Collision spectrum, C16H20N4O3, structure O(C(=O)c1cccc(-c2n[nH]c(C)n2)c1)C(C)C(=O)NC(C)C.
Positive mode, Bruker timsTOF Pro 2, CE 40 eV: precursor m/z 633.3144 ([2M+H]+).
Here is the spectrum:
158.072 2 C9H8N3+
186.067 100 C10H8N3O+
204.077 6 C10H10N3O2+
258.087 7 C13H12N3O3+
317.162 46 C16H21N4O3+
